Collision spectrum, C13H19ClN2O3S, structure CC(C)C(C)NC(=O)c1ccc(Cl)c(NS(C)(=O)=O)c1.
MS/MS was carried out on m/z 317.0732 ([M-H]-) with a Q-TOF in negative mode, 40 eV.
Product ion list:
above 30% of base peak: [90.035 [C6H4N-], 239.096 [C12H16ClN2O-]]
5-30%: [126.012 [C6H5ClN-], 168.022, 202.111 [C12H14N2O-], 203.119 [C12H15N2O-], 238.088, 317.074 [C13H18ClN2O3S-]]
below 5%: [76.970 [CHO2S-], 99.001, 202.980]
Ion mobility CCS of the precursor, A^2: 176.0
